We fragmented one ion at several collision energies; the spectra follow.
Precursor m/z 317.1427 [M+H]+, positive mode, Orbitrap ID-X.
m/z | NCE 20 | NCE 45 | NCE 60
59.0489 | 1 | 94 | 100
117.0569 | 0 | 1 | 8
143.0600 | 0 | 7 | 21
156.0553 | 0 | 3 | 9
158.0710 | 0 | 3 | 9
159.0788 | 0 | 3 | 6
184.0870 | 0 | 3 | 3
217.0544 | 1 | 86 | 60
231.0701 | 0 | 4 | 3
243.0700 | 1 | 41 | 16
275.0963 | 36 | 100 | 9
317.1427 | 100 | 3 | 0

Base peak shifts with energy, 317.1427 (C16H21N4OS+) first, then 59.0489 (C3H7O+) at the top of the ramp.
{"formula": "C16H20N4OS", "smiles": "COCCn1c(SC(C)C)nnc1-c1c[nH]c2ccccc12"}
